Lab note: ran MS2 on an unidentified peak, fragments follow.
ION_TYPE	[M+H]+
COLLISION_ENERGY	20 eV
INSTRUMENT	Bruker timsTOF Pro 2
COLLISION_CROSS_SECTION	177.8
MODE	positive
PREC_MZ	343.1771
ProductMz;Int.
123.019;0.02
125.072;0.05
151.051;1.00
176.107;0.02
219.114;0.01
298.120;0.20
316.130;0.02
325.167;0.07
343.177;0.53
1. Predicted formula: C18H22N4O3
2. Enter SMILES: c12c(C(=O)NCCc3cccc(C(=O)N(C)C)c3)cnn1CCCO2
3. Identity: N-{2-[3-(dimethylcarbamoyl)phenyl]ethyl}-5H,6H,7H-pyrazolo[3,2-b][1,3]oxazine-3-carboxamide
